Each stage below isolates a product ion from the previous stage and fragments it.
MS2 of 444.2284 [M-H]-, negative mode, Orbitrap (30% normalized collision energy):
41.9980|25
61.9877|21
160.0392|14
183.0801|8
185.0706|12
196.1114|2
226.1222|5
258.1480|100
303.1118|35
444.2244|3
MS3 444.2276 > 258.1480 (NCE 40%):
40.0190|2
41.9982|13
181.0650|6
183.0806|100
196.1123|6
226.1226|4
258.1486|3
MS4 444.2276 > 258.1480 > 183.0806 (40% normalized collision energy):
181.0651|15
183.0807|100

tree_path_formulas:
C27H30N3O3- -(C11H10N2O)-> C16H20NO2- -(C3H9NO)-> C13H11O-
- Provide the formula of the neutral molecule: C27H31N3O3
- Which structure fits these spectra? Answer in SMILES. c12ccccc1c(CCNC(=O)C1c3ccccc3C(=O)N(CCOC)C13CCCC3)c[nH]2
